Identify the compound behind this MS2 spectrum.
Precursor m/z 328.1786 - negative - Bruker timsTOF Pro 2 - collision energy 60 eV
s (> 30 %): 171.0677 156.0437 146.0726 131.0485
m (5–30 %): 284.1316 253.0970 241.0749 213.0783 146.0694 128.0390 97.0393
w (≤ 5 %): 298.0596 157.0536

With [M-H]- as the ion type, we get M = 328.1786 + 1.0073 = 329.1859.
We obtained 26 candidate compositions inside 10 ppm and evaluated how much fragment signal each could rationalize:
C17H23N5O2 +2.1 ppm, 100%
C15H28N3O3P -2.9 ppm, 93%
C14H24F5N3 -9.6 ppm, 76%
Result: C17H23N5O2 explains the most MS/MS signal at +2.1 ppm, RDBE 9.
Sub-formulas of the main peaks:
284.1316 C15H16N4O2-, loss of C2H6N
213.0783 C11H9N4O-, loss of C6H13NO
171.0677 C9H7N4-, loss of C8H15NO2
146.0726 C8H8N3-, loss of C9H14N2O2
128.0390 C8H4N2-, loss of C9H18N3O2
Give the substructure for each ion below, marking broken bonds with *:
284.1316 *C(=O)C(CC(C)C)N(*)C(=O)c1cc(-c2ccn(C)c2)[nH]n1
213.0783 *CCN(*)C(=O)c1cc(-c2ccn(C)c2)[nH]n1
146.0726 *c1cc(-c2ccn(C)c2)[nH]n1
Formula C17H23N5O2 - structure CC(C)CC1C(=O)NCCN1C(=O)c1cc(-c2ccn(C)c2)[nH]n1.
